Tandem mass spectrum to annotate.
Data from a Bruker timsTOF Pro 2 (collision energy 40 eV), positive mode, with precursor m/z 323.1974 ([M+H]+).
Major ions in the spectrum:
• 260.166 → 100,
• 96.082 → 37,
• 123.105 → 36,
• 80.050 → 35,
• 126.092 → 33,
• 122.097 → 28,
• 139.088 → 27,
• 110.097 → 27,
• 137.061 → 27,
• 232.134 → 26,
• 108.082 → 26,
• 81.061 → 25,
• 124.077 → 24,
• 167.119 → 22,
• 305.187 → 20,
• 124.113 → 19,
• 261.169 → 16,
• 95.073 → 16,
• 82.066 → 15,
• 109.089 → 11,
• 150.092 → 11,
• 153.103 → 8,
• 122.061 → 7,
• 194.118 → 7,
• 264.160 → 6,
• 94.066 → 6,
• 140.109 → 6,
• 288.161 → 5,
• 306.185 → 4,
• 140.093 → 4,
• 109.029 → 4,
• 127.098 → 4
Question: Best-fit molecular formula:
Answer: C17H26N2O4
Question: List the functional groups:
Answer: amide; alcohol; tertiary amine; benzene ring; piperidine
Question: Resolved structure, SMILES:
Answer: CCOc1ccccc1OCCN1CCCC(O)(CC(N)=O)C1
